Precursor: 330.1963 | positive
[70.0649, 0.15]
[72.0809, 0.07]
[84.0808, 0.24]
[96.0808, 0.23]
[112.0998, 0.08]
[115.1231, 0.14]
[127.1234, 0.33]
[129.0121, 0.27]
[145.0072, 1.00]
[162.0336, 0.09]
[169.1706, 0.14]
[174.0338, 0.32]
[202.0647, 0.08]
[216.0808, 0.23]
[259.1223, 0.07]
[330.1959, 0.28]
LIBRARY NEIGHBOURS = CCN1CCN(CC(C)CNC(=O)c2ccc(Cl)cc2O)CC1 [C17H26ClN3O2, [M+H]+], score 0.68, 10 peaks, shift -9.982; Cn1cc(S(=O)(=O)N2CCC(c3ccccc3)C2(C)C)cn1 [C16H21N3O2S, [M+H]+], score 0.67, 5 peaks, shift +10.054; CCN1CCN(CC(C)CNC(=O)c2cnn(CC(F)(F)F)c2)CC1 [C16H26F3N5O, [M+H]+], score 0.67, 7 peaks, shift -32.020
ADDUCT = [M+H]+
FORMULA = C14H27N5O2S
FRAGMENTS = 216.0808 C8H14N3O2S+, 169.1706 C10H21N2+, 145.0072 C4H5N2O2S+, 129.0121 C4H5N2OS+, 127.1234 C7H15N2+, 96.0808 C6H10N+, 84.0808 C5H10N+, 70.0649 C4H8N+
SMILES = CCN1CCN(CC(C)CNS(=O)(=O)c2cn(C)cn2)CC1
NAME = N-[3-(4-ethylpiperazin-1-yl)-2-methylpropyl]-1-methyl-1H-imidazole-4-sulfonamide
INSTRUMENT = Bruker timsTOF Pro 2
COLLISION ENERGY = 40 eV
CCS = 175.8
